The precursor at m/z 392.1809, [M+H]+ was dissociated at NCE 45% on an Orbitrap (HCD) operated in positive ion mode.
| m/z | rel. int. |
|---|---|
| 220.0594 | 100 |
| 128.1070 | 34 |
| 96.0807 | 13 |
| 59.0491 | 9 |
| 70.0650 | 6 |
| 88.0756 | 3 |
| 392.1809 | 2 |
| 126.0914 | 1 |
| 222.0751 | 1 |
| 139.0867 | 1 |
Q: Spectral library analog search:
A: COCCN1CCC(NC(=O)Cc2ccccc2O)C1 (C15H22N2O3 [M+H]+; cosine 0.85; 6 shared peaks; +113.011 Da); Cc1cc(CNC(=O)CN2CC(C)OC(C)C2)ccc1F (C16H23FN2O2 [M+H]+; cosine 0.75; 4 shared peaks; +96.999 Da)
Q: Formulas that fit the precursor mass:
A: C28H22FN (0.0 ppm), C17H27F2N3O3S (-1.3 ppm), C20H26FN3O2S (+1.7 ppm), C19H28ClF2NO3 (+2.7 ppm), C17H25ClF3N5 (-3.7 ppm); 48 CHNOPSFCl formulas within 5 ppm
Q: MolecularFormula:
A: C20H26FN3O2S
Q: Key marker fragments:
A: 70.0650 = pyrrolinium (proline/pyrrolidine immonium)
Q: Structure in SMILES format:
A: COCCN1CCC(NC(=O)C(C)(C)c2csc(-c3ccccc3F)n2)C1
